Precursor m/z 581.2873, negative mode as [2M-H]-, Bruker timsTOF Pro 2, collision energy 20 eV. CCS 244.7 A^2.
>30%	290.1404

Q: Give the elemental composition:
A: C16H21NO4
Q: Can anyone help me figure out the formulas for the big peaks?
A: 290.1404 C16H20NO4-
